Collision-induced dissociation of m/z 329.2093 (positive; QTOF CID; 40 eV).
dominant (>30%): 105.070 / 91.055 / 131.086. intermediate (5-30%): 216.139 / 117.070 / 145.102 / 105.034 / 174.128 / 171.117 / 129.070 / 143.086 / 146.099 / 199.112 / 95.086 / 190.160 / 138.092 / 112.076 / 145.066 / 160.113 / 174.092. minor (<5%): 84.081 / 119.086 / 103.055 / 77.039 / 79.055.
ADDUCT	[M+H]+
NEUTRAL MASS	328.2012
PRECURSOR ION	C17H25N6O+
FRAGMENTS	216.139 C14H18NO+; 131.086 C10H11+; 117.070 C9H9+; 105.070 C8H9+; 91.055 C7H7+
FORMULA	C17H24N6O
RDBE	9
GROUPS	urea, benzene ring
SMILES	O=C(NCc1nnn(C)n1)N1CCCC(C)(c2ccccc2)CC1
NAME	4-methyl-N-[(2-methyl-2H-1,2,3,4-tetrazol-5-yl)methyl]-4-phenylazepane-1-carboxamide
